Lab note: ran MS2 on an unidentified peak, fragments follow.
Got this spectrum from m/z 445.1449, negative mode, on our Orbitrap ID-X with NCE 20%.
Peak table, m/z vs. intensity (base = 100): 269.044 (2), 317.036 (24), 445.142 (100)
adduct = [M-H]-
neutral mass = 446.1521
precursor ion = C22H23ClFN4O3-
formula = C22H24ClFN4O3
rdbe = 12
class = Benzodiazines
groups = methoxy, tertiary amine, aniline nitrogen, benzene ring, morpholine, pyrimidine, aryl fluoride
smiles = COc1cc2ncnc(Nc3ccc(F)c(Cl)c3)c2cc1OCCCN1CCOCC1
name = Gefitinib
